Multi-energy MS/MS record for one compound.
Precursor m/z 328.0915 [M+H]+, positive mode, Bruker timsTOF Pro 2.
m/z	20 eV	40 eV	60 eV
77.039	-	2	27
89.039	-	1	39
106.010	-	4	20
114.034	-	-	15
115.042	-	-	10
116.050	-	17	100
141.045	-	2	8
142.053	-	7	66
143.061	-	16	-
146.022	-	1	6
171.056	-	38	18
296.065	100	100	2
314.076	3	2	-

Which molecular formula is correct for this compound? C14H12F3N3O3
2D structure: C(F)(F)(F)CNC(=O)c1cc(C(=O)OC)nn1-c1ccccc1
